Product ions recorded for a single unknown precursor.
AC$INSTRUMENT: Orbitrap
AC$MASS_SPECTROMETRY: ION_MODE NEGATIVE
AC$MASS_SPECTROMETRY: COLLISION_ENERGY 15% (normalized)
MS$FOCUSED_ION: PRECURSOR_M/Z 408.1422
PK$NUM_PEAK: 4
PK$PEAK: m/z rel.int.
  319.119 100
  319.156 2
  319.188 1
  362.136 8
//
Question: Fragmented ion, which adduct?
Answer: [M+HCOO]-
Question: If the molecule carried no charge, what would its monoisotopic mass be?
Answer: 363.1444
Question: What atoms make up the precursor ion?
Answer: C19H18N7O4-
Question: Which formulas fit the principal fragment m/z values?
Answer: 362.136 C18H16N7O2-
Question: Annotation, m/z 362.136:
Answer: C18H16N7O2-
Question: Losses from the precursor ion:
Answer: CH2O2 (formic acid from the adduct) to 362.136
Question: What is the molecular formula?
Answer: C18H17N7O2
Question: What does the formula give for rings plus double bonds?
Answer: 14
Question: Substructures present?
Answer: amide, benzene ring
Question: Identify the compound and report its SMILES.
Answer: NC(=O)C1Cc2ccccc2CN1C(=O)c1cccc(-n2nnnc2N)c1
